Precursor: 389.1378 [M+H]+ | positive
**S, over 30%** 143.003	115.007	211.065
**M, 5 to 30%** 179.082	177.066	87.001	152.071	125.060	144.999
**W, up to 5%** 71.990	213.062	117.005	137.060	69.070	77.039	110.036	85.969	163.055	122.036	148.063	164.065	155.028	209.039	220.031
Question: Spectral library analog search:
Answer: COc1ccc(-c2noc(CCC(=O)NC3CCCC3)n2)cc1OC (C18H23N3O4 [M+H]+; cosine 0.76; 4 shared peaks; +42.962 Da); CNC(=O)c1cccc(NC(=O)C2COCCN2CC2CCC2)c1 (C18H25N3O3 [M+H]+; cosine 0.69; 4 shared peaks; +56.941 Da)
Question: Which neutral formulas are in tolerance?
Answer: C16H21F5O5 (-1.0 ppm), C17H20N6O3S (-3.2 ppm), C19H26F2O2S2 (-9.5 ppm), C24H21ClN2O (-9.6 ppm); 136 CHNOPSFCl formulas within 10 ppm
Question: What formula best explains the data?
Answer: C17H20N6O3S
Question: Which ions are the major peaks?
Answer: 179.082 C9H11N2O2+, 177.066 C9H9N2O2+, 115.007 C2H3N4S+
Question: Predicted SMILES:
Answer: c1(OC)ccc(-c2noc(CSc3nnnn3C3CCCC3)n2)cc1OC
Question: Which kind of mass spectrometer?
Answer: Bruker timsTOF Pro 2
Question: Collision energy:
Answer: 20/40/60 eV combined
Question: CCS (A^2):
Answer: 196.5
